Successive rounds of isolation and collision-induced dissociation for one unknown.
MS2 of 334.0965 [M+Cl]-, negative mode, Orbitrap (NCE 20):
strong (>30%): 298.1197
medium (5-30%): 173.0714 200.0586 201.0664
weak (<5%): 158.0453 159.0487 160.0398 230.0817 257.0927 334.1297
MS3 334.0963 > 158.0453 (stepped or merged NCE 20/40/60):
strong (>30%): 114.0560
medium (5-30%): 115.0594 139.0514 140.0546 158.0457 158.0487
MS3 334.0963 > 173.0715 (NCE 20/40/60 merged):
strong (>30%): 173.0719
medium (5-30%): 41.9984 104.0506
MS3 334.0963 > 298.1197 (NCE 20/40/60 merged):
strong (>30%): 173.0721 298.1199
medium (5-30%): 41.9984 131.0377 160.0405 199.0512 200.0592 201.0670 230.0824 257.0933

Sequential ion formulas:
C16H17ClN3O3- -(C6H8ClNO2)-> C10H9N2O-
C16H17ClN3O3- -(ClH)-> C16H16N3O3-
Question: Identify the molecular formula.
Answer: C16H17N3O3
Question: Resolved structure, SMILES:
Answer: Cc1noc(-c2ccccc2)c1NC(=O)C1CCNC(=O)C1
